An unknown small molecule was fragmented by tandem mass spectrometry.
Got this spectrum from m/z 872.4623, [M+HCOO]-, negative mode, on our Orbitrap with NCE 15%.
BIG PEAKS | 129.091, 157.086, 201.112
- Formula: C42H69NO15
- Class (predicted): Carbohydrates and carbohydrate conjugates
- Substance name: josamycin
- Putative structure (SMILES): COC1C(OC(C)=O)CC(=O)OC(C)CC=CC=CC(O)C(C)CC(CC=O)C1OC1OC(C)C(OC2CC(C)(O)C(OC(=O)CC(C)C)C(C)O2)C(N(C)C)C1O
